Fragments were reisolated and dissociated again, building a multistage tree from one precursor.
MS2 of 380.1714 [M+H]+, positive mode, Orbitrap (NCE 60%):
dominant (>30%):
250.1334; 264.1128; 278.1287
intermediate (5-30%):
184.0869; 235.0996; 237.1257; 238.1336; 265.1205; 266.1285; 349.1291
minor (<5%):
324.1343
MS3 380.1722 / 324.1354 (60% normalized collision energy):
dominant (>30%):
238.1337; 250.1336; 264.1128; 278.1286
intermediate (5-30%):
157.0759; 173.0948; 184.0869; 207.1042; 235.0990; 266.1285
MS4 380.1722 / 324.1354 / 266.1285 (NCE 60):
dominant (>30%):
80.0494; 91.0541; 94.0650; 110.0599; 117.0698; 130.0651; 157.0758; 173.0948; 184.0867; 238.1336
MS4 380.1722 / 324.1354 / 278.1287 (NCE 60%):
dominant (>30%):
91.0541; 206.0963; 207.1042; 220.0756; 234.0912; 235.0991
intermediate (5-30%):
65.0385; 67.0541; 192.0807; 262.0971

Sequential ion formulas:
C20H22N5O3+, minus C2H4N2 gives C18H18N3O3+, minus C2H2O2 gives C16H16N3O+
C20H22N5O3+, minus C2H4N2 gives C18H18N3O3+, minus CH2O2 gives C17H16N3O+
1. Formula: C20H21N5O3
2. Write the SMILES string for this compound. CNC(=O)NC(=O)Cn1c2c(c(=O)n3nc(-c4cccc(C)c4)cc13)CCC2
